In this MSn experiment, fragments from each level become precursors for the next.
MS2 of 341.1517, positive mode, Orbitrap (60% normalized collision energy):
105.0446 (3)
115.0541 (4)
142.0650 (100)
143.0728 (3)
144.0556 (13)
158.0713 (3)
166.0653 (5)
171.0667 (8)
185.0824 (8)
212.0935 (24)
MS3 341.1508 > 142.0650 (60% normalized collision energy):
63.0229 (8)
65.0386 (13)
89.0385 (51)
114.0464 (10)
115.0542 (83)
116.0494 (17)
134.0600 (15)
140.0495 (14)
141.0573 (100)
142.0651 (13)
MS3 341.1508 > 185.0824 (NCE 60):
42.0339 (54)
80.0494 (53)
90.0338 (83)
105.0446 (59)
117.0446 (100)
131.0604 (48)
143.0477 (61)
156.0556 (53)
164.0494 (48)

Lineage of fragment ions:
C20H17N6+ -(C10H9N5)-> C10H8N+
Identify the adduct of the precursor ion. [M+H]+. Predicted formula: C20H16N6. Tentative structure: Cn1cc(-c2ccc3ncc(Cc4ccc5ncccc5c4)n3n2)cn1. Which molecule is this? NVP-BVU972.
